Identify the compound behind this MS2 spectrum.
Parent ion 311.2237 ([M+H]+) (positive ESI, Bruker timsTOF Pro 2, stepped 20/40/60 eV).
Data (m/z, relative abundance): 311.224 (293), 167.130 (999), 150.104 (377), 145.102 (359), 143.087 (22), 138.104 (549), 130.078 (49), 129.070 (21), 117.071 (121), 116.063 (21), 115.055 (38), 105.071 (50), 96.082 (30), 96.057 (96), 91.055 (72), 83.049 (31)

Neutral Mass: 310.2157
Precursor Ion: C19H27N4+
Fragments: 167.130 C8H15N4+; 150.104 C8H12N3+; 138.104 C7H12N3+
Diagnostic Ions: 91.055 = benzyl/tropylium
Formula: C19H26N4
Rdbe: 9
Groups: secondary amine, benzene ring
Smiles: C1CCCCn2c1nnc2CNC1CCCCc2ccccc21
Name: N-({5H,6H,7H,8H,9H-[1,2,4]triazolo[4,3-a]azepin-3-yl}methyl)-6,7,8,9-tetrahydro-5H-benzo[7]annulen-5-amine
